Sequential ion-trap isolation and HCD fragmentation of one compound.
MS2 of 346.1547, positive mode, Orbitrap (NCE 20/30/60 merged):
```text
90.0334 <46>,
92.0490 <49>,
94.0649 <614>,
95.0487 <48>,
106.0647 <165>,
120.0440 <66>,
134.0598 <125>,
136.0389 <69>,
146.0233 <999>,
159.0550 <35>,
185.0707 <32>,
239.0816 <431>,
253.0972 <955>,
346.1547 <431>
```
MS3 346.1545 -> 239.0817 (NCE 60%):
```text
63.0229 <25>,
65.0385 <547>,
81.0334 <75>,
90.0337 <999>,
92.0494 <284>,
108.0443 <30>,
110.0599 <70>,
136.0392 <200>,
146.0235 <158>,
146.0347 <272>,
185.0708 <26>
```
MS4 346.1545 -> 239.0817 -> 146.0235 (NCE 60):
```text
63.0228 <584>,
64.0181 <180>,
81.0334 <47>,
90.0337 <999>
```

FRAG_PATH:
C21H20N3O2+ -(C7H9N)-> C14H11N2O2+ -(C6H7N)-> C8H4NO2+
ADDUCT	[M+H]+
FORMULA	C21H19N3O2
SMILES	CN(C(=O)c1cccc(NC(=O)Nc2ccccc2)c1)c1ccccc1
